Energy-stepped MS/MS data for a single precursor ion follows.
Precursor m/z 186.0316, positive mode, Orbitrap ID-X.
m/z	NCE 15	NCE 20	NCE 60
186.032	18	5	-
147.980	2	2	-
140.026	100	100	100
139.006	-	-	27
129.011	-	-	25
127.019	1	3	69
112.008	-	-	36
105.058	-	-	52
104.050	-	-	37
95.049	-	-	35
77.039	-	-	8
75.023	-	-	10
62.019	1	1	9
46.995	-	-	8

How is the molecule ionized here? [M+H]+. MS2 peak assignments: 140.026 C7H7ClN+, 127.019 C6H6ClN+, 112.008 C6H5Cl+, 105.058 C7H7N+, 104.050 C7H6N+, 75.023 C6H3+. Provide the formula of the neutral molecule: C8H8ClNO2. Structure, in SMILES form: O=C(O)CNc1ccc(Cl)cc1.
